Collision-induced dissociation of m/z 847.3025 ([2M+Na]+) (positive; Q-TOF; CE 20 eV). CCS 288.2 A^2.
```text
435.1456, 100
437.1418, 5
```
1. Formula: C23H25ClN2O3
